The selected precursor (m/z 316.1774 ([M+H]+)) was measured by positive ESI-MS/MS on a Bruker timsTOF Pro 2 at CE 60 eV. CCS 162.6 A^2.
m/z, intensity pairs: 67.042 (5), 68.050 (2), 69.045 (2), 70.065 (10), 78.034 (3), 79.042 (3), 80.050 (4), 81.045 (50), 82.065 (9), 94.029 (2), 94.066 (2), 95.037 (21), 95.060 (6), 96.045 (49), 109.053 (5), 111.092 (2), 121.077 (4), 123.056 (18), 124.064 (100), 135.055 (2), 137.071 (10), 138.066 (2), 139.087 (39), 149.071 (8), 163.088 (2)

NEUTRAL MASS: 315.1695
FRAGMENTS: 139.087 C7H11N2O+; 123.056 C6H7N2O+; 96.045 C5H6NO+; 81.045 C4H5N2+; 70.065 C4H8N+
FORMULA: C16H21N5O2
NAME: 1-(3-{[2-(dimethylamino)pyridin-3-yl]oxy}pyrrolidin-1-yl)-2-(1H-pyrazol-1-yl)ethan-1-one
SMILES: c1(OC2CCN(C(=O)Cn3cccn3)C2)cccnc1N(C)C
